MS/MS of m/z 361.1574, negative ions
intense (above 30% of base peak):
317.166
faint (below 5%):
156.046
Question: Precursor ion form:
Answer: [M-H]-
Question: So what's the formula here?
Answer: C22H22N2O3
Question: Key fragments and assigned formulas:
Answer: 317.166 C21H21N2O-
Question: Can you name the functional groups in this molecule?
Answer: carboxylic acid; amide; benzene ring; indole; piperidine
Question: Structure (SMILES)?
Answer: O=C(Cc1c[nH]c2ccccc12)N1CCC(C(=O)O)(c2ccccc2)CC1
Question: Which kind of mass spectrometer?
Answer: Bruker timsTOF Pro 2
Question: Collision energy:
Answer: 20 eV
Question: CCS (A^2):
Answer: 196.1
